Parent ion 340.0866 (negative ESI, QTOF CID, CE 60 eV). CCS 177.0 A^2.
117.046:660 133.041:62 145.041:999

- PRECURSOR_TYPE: [M-H]-
- Which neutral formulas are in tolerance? C18H16ClN3O2 (+2.3 ppm), C16H20FNO2S2 (+5.7 ppm), C16H15ClF3N3 (+9.4 ppm); 79 CHNOPSFCl formulas within 10 ppm
- Formula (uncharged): C18H16ClN3O2
- Which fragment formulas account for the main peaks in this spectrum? 145.041 C8H5N2O-; 133.041 C7H5N2O-; 117.046 C7H5N2-
- Best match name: 1-[2-(7-chloro-1,2,3,4-tetrahydroisoquinolin-2-yl)-2-oxoethyl]-2,3-dihydro-1H-1,3-benzodiazol-2-one
- Proposed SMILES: O=C(Cn1c(=O)[nH]c2ccccc21)N1CCc2ccc(Cl)cc2C1
